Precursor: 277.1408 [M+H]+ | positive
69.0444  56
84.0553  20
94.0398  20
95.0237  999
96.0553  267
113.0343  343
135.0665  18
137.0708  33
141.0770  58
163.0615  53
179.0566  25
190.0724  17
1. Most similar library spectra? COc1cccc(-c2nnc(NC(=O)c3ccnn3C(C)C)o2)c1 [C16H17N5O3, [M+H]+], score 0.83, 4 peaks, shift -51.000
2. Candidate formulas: C12H16N6O2 (+0.2 ppm), C17H18F2O (+3.4 ppm), C17H21FS (-4.6 ppm), C7H16F4N6O (+4.9 ppm); 11 CHNOPSFCl formulas within 5 ppm
3. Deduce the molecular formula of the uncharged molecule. C12H16N6O2
4. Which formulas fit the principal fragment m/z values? 141.0770 C5H9N4O+, 137.0708 C7H9N2O+, 96.0553 C4H6N3+, 95.0237 C4H3N2O+, 69.0444 C3H5N2+
5. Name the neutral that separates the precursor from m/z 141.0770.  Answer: C7H8N2O
6. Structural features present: amide, pyrazole
7. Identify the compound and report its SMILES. CC(C)n1nccc1C(=O)Nc1cnn(CC(N)=O)c1
8. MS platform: Orbitrap ID-X
9. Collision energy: NCE 60
